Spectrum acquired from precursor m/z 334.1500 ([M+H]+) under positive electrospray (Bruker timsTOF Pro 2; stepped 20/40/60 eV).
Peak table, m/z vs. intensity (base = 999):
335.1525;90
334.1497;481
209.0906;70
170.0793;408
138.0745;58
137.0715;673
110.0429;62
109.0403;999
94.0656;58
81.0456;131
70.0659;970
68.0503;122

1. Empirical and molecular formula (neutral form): C13H18F3N5O2
2. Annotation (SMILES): CC1C(C(F)(F)F)OCCN1C(=O)c1cn(C2CCNC2)nn1
